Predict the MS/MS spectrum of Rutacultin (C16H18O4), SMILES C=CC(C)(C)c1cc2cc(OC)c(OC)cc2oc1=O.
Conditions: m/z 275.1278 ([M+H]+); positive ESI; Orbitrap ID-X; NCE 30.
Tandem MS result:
MAJOR, 30-100%: 219.0658	233.0814 | MODERATE, 5-30%: 191.0707	275.1283 | MINOR, 0-5%: 205.0863
